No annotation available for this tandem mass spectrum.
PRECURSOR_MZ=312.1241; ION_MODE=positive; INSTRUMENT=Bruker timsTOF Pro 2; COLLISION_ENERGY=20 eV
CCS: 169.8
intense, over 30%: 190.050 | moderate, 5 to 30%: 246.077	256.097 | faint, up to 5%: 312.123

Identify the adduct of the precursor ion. [M+H]+. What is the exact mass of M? 311.1158. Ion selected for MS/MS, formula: C18H18NO4+. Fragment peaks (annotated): 256.097 C15H14NO3+, 246.077 C13H12NO4+, 190.050 C10H8NO3+. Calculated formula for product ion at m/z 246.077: C13H12NO4+. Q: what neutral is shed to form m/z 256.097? C3H4O. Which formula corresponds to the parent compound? C18H17NO4. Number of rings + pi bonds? 11. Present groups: ester, imide, benzene ring. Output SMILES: CCC(=O)Oc1cccc(N2C(=O)C3C4C=CC(C4)C3C2=O)c1.
